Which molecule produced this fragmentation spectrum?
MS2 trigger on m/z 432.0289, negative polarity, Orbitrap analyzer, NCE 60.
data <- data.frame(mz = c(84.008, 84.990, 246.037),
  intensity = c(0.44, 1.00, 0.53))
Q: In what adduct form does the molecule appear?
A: [M+Cl]-
Q: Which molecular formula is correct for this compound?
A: C18H14F3NO4S
Q: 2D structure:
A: c1cc(C(O)CNC(=O)c2ccc(OC(F)(F)F)cc2)oc1-c1cccs1
